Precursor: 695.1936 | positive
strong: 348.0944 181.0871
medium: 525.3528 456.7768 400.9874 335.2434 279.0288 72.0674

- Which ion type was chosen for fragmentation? [2M+H]+
- Suggest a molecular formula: C16H17N3O4S
- Candidate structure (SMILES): C=Cc1ccc(S(=O)(=O)Nc2nc3n(c2C(=O)OC)CCC3)cc1
- MS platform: Bruker timsTOF Pro 2
- Which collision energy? 40 eV
- CCS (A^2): 240.1
